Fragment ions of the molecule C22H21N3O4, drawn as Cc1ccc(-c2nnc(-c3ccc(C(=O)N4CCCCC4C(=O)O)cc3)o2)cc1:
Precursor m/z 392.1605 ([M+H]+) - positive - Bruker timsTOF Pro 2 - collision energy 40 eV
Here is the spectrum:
major, > 30 %: 119.050	263.082 [C16H11N2O2+]	281.093	305.166
moderate, 5–30 %: 179.086	216.103 [C13H14NO2+]	238.087	348.172 [C21H22N3O2+]
